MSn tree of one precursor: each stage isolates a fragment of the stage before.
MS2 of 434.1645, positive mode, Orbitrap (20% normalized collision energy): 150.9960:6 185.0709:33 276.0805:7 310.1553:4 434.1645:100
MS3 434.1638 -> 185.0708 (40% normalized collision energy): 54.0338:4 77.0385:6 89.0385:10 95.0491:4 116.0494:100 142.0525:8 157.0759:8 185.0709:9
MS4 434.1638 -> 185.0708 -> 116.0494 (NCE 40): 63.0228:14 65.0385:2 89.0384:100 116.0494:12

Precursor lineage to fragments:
C23H24N5O2S+ -(C12H15N3OS)-> C11H9N2O+
ADDUCT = [M+H]+
FORMULA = C23H23N5O2S
SMILES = Cn1nc(-c2ccccc2)cc1C(=O)N1CCCC(Cc2nc(-c3ccsc3)no2)C1
